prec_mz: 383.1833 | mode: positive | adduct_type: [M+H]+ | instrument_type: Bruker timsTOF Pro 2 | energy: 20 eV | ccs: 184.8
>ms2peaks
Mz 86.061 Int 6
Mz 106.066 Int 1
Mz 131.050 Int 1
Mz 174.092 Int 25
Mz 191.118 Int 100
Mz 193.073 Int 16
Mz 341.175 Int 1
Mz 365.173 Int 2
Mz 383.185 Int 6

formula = C19H22N6O3
groups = lactam; tertiary amine; benzene ring; imidazole; pyrimidine
smiles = Cn1c(=O)c2nc(CN3CCNC(=O)CC3c3ccccc3)[nH]c2n(C)c1=O
